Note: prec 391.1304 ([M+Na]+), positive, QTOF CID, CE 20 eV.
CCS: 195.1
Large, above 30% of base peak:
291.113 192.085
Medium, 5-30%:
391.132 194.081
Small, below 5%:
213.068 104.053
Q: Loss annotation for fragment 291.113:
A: C4H4O3
Q: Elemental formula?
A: C17H24N2O5S
Q: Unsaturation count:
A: 7
Q: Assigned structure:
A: CCc1sc(C(=O)N2CCOC(CN(CC(=O)O)C(C)=O)C2)cc1C
